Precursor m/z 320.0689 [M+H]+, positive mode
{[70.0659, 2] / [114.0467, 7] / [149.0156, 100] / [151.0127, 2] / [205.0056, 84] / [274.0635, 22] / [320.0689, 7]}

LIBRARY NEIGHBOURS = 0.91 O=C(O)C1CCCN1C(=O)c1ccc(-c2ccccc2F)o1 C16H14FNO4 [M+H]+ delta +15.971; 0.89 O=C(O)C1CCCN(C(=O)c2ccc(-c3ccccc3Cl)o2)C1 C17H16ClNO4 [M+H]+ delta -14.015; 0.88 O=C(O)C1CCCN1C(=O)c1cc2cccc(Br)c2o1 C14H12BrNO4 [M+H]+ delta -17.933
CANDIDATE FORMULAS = C16H14ClNO4 (+1.5 ppm), C10H6F5N7 (+3.6 ppm), C14H10F5NO2 (-4.8 ppm), C9H19ClNO7P (+9.0 ppm), C7H15F2N5O3S2 (+10.0 ppm); 75 CHNOPSFCl formulas within 10 ppm
FORMULA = C16H14ClNO4
GROUPS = carboxylic acid; amide; benzene ring; pyrrolidine; furan; aryl chloride
SMILES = O=C(O)C1CCCN1C(=O)c1ccc(-c2ccccc2Cl)o1
INSTRUMENT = Bruker timsTOF Pro 2
COLLISION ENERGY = 20/40/60 eV combined
CCS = 242.8
